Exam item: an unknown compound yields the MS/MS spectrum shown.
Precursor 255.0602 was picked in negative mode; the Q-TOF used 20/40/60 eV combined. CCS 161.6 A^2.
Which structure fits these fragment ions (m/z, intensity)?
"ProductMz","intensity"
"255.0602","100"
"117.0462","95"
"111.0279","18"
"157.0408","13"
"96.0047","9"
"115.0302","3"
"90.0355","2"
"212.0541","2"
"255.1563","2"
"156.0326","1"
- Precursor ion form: [M-H]-
- To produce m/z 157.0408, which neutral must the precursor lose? C5H6S
- Which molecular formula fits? C14H12N2OS
- Unsaturation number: 10
- What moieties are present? amide; nitrile; benzene ring; thiophene
- Report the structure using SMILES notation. N#Cc1ccc(NC(=O)CCc2ccsc2)cc1
